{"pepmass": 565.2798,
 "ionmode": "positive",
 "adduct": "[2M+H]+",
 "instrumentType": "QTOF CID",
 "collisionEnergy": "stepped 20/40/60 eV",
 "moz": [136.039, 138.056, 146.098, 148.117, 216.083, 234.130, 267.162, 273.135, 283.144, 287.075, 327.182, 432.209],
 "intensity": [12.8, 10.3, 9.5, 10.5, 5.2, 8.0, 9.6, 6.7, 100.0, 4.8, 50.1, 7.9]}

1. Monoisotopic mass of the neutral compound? 282.1368
2. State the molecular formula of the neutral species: C17H18N2O2
3. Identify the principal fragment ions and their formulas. 283.144 C17H19N2O2+, 146.098 C10H12N+, 138.056 C7H8NO2+, 136.039 C7H6NO2+
4. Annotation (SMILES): Cc1cc(=O)[nH]cc1C(=O)N1CCCC1c1ccccc1
5. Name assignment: 4-methyl-5-(2-phenylpyrrolidine-1-carbonyl)-1,2-dihydropyridin-2-one
